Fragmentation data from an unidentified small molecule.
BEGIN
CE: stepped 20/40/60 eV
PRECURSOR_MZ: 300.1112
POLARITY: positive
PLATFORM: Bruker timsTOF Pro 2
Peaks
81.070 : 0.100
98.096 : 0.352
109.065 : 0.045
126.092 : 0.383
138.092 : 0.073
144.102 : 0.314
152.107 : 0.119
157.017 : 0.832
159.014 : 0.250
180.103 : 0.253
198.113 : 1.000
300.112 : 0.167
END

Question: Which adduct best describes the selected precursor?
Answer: [M+H]+
Question: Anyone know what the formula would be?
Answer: C13H18ClN3O3
Question: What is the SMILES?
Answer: CC1CCC(C(=O)O)CN1C(=O)CCn1cc(Cl)cn1
